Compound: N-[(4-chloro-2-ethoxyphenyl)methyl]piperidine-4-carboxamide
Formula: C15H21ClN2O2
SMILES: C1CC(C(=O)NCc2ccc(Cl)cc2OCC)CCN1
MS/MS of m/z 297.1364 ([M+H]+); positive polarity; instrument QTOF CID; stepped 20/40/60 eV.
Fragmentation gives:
84.0821|13; 105.0711|10; 112.0768|63; 125.0162|27; 141.0112|34; 141.0472|10; 169.0426|100; 297.1371|77
